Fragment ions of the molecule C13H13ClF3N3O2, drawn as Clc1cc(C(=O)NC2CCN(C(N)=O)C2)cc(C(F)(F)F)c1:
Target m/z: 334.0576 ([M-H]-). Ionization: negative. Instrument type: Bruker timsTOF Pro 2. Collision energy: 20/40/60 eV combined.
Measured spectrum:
# Mass,intensity,label
111.0563,54,C5H7N2O-
178.9882,218,C7H3ClF3-
291.0519,999,C12H11ClF3N2O-
334.0577,230,C13H12ClF3N3O2-
Collision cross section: 175.3
